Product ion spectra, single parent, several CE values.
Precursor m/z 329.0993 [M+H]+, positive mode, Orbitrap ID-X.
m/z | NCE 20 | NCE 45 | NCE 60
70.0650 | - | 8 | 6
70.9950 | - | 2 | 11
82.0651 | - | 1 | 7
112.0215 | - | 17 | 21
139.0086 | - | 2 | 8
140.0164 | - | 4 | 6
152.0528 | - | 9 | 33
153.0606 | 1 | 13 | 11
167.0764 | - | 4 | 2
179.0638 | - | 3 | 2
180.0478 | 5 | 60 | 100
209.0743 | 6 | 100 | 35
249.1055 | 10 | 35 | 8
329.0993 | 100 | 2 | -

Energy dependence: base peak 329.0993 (C14H21N2O3S2+) at low CE -> 180.0478 (C9H10NOS+) at high CE.
{"formula": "C14H20N2O3S2", "name": "2-(cyclopropylmethyl)-5-(3-methanesulfonylpyrrolidine-1-carbonyl)-4-methyl-1,3-thiazole", "smiles": "Cc1nc(CC2CC2)sc1C(=O)N1CCC(S(C)(=O)=O)C1"}
